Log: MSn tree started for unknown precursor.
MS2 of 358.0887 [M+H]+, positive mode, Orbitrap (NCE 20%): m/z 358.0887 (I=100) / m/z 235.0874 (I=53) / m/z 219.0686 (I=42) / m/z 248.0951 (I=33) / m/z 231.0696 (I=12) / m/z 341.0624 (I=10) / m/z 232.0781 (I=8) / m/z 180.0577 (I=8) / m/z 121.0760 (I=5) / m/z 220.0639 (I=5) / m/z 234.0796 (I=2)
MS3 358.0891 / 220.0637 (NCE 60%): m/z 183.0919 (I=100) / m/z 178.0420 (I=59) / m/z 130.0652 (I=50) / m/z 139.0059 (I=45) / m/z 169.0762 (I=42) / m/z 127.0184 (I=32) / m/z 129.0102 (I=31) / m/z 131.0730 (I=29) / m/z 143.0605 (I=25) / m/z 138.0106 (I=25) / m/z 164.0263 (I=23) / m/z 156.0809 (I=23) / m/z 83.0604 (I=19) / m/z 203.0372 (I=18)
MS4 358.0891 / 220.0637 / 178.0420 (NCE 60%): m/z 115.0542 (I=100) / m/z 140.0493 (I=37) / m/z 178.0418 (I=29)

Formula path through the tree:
C17H17ClN5S+, minus C6H6N2S gives C11H11ClN3+, minus CH2N2 gives C10H9ClN+
{"formula": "C17H16ClN5S", "name": "2-({[1-(2-chlorophenyl)-5-(propan-2-yl)-1H-pyrazol-4-yl]amino}methyl)-1,3-thiazole-4-carbonitrile", "smiles": "c1(CNc2cnn(-c3ccccc3Cl)c2C(C)C)nc(C#N)cs1"}
